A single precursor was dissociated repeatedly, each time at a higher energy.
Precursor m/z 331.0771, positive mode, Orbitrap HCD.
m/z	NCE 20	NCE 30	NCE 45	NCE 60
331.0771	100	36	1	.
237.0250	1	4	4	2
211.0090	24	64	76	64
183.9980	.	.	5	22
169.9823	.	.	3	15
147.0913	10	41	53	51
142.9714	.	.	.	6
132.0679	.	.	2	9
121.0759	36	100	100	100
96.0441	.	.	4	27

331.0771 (C16H16ClN4S+) is most intense at low collision energy but is overtaken by 121.0759 (C7H9N2+) at high collision energy.
adduct: [M+H]+
formula: C16H15ClN4S
smiles: Clc1cccc2sc(N3CCN(c4ccccn4)CC3)nc12
name: 4-chloro-2-[4-(pyridin-2-yl)piperazin-1-yl]-1,3-benzothiazole
